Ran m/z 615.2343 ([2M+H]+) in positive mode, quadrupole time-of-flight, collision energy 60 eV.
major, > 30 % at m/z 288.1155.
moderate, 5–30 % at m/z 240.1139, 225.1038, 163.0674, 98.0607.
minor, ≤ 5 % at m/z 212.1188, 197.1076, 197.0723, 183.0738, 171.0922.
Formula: C15H15F2N3O2
Groups: amide, lactam, benzene ring, indole
Name: (2R)-N-[1-(difluoromethyl)-1H-indol-6-yl]-6-oxopiperidine-2-carboxamide
Smiles: O=C1CCCC(C(=O)Nc2ccc3ccn(C(F)F)c3c2)N1
